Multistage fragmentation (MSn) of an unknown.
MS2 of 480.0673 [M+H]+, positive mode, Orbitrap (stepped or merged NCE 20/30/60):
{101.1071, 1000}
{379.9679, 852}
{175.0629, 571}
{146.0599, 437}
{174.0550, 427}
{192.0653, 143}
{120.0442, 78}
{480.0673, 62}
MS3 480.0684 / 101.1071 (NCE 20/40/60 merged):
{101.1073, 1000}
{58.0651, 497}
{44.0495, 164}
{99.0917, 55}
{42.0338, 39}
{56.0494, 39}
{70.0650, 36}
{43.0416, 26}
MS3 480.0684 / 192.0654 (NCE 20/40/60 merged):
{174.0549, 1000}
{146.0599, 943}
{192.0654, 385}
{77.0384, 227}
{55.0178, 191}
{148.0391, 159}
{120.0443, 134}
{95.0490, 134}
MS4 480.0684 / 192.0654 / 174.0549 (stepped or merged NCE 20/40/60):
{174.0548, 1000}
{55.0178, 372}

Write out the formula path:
C21H24BrClN3O3+, minus C16H11BrClNO3 gives C5H13N2+
C21H24BrClN3O3+, minus C11H14BrClN2 gives C10H10NO3+, minus H2O gives C10H8NO2+
Assigned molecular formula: C21H23BrClN3O3. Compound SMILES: CC(Oc1ccc(Cl)cc1Br)C(=O)Nc1ccccc1C(=O)N1CCN(C)CC1.
